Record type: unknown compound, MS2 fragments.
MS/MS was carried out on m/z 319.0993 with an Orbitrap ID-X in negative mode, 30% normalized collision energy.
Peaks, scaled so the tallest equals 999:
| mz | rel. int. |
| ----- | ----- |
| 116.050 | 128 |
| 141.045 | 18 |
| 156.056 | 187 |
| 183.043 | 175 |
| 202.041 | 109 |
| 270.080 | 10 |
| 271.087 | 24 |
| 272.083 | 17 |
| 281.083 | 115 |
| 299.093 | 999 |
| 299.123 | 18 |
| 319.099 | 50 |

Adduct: [M-H]-. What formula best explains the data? C18H13FN4O. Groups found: amide, nitrile, benzene ring, pyrazole, aryl fluoride. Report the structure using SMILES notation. Cc1c(C#N)cccc1C(=O)Nc1cn[nH]c1-c1ccccc1F.
